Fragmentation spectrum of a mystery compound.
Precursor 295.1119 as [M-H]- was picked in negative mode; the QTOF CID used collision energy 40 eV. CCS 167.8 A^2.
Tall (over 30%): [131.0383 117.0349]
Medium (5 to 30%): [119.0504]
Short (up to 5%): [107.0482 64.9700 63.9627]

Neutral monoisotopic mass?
296.1195
Which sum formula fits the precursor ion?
C14H19N2O3S-
Write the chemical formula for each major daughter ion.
119.0504 C8H7O-, 117.0349 C8H5O-, 63.9627 O2S-
Assign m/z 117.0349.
C8H5O-
Loss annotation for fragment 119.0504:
C6H12N2O2S
Predicted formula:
C14H20N2O3S
Calculate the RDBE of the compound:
6
Groups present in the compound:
primary amine; sulfonamide; benzene ring; furan
SMILES:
CCCCC(CN)NS(=O)(=O)c1cc2ccccc2o1
